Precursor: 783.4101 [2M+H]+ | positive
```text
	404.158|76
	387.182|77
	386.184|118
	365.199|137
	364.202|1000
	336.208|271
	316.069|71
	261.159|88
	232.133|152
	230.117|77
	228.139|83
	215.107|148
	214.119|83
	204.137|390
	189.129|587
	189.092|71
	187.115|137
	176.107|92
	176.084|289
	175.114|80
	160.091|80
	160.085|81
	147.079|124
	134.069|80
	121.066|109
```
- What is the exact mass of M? 391.2008
- Proposed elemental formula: C22H25N5O2
- Identify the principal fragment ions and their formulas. 232.133 C14H18NO2+; 228.139 C15H18NO+; 215.107 C14H15O2+; 204.137 C13H18NO+; 189.129 C13H17O+; 176.107 C11H14NO+; 147.079 C10H11O+; 121.066 C8H9O+
- RDB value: 13
- Can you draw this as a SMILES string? N1(C(=O)Cn2nnc(-c3ccccc3)n2)CCC(c2cccc(OC)c2)C1(C)C
- Which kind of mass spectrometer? Bruker timsTOF Pro 2
- Energy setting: 60 eV
- Collision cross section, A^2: 274.6
